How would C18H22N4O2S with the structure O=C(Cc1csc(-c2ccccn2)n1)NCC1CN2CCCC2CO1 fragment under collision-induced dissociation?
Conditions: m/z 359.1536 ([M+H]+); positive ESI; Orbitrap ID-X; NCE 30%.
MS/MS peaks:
138.091:3[C8H12NO+]  139.039:10  140.107:21[C8H14NO+]  146.035:10  157.133:52[C8H17N2O+]  164.045:9  203.027:100[C10H7N2OS+]  205.043:5[C10H9N2OS+]  359.153:15[C18H23N4O2S+]
